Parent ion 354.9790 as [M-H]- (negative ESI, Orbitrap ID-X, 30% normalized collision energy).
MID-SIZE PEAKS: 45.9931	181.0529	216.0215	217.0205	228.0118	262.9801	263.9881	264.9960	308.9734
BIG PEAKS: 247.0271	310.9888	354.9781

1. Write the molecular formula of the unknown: C13H9ClN2O6S
2. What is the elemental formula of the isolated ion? C13H8ClN2O6S-
3. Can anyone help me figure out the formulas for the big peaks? 310.9888 C12H8ClN2O4S-; 308.9734 C12H6ClN2O4S-; 264.9960 C12H8ClNO2S-; 228.0118 C12H6NO2S-; 45.9931 NO2-
4. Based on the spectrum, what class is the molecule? Benzenoids > Benzene and substituted derivatives > Sulfanilides
5. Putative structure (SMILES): O=C(O)c1ccccc1NS(=O)(=O)c1ccc(Cl)c([N+](=O)[O-])c1
